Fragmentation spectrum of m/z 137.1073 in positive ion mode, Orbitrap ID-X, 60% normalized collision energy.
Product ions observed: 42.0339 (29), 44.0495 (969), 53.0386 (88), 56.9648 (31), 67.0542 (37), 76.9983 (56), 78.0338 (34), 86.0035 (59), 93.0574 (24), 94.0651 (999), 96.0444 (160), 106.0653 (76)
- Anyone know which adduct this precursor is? [M+H]+
- Molecular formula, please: C8H12N2
- Which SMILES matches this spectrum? CNCCc1ccccn1
- Which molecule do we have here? betahistine
